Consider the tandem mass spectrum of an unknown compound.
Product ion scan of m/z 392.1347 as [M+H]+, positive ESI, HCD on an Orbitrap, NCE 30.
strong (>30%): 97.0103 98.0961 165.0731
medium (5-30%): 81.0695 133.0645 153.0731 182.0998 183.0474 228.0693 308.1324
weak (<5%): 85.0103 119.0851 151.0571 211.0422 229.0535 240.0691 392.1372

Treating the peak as [M+H]+ leaves a neutral of 392.1347 - 1.0073 = 391.1274 Da.
Candidate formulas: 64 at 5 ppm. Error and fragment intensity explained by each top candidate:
C12H21N7O6S +0.1 ppm, 100%
C20H25NO3S2 -0.4 ppm, 99%
C18H19F2N5OS -1.1 ppm, 100%
C17H23F2NO5S +2.4 ppm, 100%
C20H23ClFN3S -2.8 ppm, 97%
Candidates C20H25NO3S2 and C12H21N7O6S explain the spectrum equally; C20H25NO3S2 is correct (-0.4 ppm, RDBE 9).
Explained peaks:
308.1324 C16H22NO3S+, loss of C4H4S
182.0998 C10H16NS+, loss of C10H10O3S
165.0731 C10H13S+, loss of C10H13NO3S
153.0731 C9H13S+, loss of C11H13NO3S
98.0961 C6H12N+, loss of C14H14O3S2
97.0103 C5H5S+, loss of C15H21NO3S
81.0695 C6H9+, loss of C14H17NO3S2
Q: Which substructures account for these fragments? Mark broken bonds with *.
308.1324 *C1(CNC(=O)CCc2ccc(S(C)(=O)=O)cc2)CCCC1
182.0998 *NCC1(c2cccs2)CCCC1
165.0731 *CC1(c2cccs2)CCCC1
153.0731 *C1(c2cccs2)CCCC1
The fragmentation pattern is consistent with CS(=O)(=O)c1ccc(CCC(=O)NCC2(c3cccs3)CCCC2)cc1, formula C20H25NO3S2.
